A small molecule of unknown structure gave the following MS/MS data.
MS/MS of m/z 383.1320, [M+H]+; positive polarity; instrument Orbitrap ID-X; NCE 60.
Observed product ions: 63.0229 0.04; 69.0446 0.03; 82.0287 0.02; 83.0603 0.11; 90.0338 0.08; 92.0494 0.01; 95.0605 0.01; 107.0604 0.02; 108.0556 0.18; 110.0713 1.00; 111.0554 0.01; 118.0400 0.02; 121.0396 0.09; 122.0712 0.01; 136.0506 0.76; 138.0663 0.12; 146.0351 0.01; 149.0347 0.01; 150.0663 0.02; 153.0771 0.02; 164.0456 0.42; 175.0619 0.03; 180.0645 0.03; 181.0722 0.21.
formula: C15H14N10O3
smiles: Cn1ccnc1C1(CNC(=O)c2ccc(-c3nn[nH]n3)cn2)NC(=O)NC1=O
